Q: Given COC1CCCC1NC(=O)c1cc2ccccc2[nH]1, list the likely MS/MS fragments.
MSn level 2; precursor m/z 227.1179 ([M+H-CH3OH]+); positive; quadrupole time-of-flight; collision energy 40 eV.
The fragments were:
Masse 67.055 Int. 2, Masse 84.082 Int. 9, Masse 89.039 Int. 36, Masse 91.055 Int. 4, Masse 116.050 Int. 48, Masse 118.066 Int. 33, Masse 144.045 Int. 100
